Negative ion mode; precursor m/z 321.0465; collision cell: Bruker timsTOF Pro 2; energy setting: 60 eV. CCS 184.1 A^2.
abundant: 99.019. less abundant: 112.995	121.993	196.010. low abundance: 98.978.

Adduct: [M-H]-
Formula: C13H11FN4O3S
Fragments: 99.019 C3H3N2O2-
Groups: amide; benzene ring; thiazole; aryl fluoride
Smiles: NC(=O)C(NC(=O)c1cnc(-c2ccccc2F)s1)C(N)=O
Name: 2-{[2-(2-fluorophenyl)-1,3-thiazol-5-yl]formamido}propanediamide
